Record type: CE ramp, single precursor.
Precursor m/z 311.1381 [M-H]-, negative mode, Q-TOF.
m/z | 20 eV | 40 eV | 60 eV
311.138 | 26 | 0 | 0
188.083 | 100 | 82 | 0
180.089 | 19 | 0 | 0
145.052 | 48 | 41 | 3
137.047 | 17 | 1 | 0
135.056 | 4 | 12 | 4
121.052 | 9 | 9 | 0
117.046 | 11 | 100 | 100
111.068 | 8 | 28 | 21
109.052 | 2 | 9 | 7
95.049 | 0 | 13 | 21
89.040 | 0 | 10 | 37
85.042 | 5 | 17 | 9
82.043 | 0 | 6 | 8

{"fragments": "145.052 C7H5N4-; 137.047 C5H5N4O-; 111.068 C4H7N4-", "formula": "C14H16N8O", "name": "N-[(5-methyl-1H-1,2,4-triazol-3-yl)methyl]-2-(5-phenyl-2H-1,2,3,4-tetrazol-2-yl)propanamide", "smiles": "Cc1nc(CNC(=O)C(C)n2nnc(-c3ccccc3)n2)n[nH]1"}
